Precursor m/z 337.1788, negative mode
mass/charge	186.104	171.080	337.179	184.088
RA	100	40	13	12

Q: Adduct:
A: [M-H]-
Q: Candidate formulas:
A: C18H22N6O (+1.7 ppm), C20H28F2S (-5.6 ppm), C15H26N6OS (-8.3 ppm), C16H32Cl2N2O (-9.1 ppm), C19H27FO4 (-9.6 ppm); 36 CHNOPSFCl formulas within 10 ppm
Q: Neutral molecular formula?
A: C18H22N6O
Q: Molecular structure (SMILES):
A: Cc1ccccc1-c1cc(NC(=O)NCCCn2ccnc2)n(C)n1
Q: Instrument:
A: Bruker timsTOF Pro 2
Q: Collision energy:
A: stepped 20/40/60 eV
Q: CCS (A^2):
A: 193.7
